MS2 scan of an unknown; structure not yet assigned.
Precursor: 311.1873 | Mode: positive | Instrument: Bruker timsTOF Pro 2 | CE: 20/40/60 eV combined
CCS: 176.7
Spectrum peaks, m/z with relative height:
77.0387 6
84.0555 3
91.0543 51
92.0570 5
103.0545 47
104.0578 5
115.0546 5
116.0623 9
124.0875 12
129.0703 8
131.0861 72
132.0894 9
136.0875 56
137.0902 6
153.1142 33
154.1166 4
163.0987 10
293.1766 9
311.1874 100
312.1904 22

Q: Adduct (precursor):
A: [M+H]+
Q: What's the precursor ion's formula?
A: C18H23N4O+
Q: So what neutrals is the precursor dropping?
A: H2O (water) to 293.1766
Q: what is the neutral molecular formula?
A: C18H22N4O
Q: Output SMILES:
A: C1CC1n1cnnc1CCNC(=O)C1(c2ccccc2)CCC1
